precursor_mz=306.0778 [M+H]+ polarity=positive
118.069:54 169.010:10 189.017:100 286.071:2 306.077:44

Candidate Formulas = C7H14ClF2N5O4 (+0.9 ppm), C13H14F3NO2S (+2.6 ppm), C11H17ClN3O3P (+3.0 ppm), C9H14F3NO7 (-5.6 ppm), C8H12F5N5S (-9.3 ppm); 58 CHNOPSFCl formulas within 10 ppm
Formula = C13H14F3NO2S
Fragments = 118.069 C5H12NS+
Smiles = O=C(c1cccc(C(F)(F)F)c1O)N1CCCSCC1
Instrument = Bruker timsTOF Pro 2
Collision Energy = 20 eV
Ccs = 161.3
